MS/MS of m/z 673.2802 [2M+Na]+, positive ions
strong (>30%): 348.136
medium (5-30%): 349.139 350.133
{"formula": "C15H23N3O3S", "rdbe": "6", "instrument": "Bruker timsTOF Pro 2", "collision_energy": "20 eV", "ccs": "261.3"}
